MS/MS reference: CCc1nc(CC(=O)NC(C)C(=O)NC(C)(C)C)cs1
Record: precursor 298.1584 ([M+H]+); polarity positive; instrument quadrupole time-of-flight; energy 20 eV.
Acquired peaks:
74.097 <0.03>; 126.037 <0.03>; 145.134 <0.05>; 154.033 <0.17>; 168.078 <0.05>; 197.075 <1.00>
199.071 <0.05>; 225.070 <0.59>; 227.068 <0.04>; 242.097 <0.07>; 298.159 <0.13>
Ion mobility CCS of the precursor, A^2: 169.3
